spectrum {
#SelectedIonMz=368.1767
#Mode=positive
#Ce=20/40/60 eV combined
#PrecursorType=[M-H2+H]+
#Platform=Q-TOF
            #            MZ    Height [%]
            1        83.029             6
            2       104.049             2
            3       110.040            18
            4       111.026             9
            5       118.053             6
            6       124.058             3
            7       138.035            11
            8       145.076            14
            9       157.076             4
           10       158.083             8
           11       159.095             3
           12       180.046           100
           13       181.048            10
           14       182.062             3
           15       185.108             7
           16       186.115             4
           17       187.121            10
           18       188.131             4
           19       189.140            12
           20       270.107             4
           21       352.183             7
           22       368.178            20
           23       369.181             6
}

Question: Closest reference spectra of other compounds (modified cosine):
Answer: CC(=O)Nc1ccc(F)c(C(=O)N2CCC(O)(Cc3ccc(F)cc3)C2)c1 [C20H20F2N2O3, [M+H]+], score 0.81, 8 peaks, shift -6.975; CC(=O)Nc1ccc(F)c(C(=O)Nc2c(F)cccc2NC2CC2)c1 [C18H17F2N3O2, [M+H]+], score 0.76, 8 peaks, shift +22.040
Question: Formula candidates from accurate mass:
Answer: C21H24FN3O2 (-0.5 ppm), C16H25ClFN7 (+1.8 ppm), C17H20FN9 (+6.8 ppm); 48 CHNOPSFCl formulas within 10 ppm
Question: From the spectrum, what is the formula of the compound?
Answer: C21H24FN3O2
Question: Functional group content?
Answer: amide, aniline nitrogen, benzene ring, aryl fluoride
Question: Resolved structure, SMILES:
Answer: CC(=O)Nc1ccc(F)c(C(=O)Nc2ccccc2N2CCCCCC2)c1
Question: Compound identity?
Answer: N-[2-(azepan-1-yl)phenyl]-5-acetamido-2-fluorobenzamide
